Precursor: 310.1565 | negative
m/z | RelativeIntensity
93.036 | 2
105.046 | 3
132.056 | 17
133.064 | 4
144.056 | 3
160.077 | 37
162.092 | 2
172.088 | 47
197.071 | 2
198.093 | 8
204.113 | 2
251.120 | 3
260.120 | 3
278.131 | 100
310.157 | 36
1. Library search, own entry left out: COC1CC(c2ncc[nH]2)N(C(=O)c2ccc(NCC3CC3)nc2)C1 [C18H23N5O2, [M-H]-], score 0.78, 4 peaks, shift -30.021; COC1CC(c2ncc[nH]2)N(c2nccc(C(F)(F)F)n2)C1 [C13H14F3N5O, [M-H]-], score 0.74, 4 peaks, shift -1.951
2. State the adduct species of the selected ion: [M-H]-
3. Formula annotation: C18H21N3O2
4. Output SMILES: COC1CC(c2ncc[nH]2)N(CC2=Cc3ccccc3OC2)C1
5. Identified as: 2-[(2S,4R)-1-[(2H-chromen-3-yl)methyl]-4-methoxypyrrolidin-2-yl]-1H-imidazole
6. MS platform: Bruker timsTOF Pro 2
7. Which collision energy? 20 eV
8. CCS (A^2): 175.4
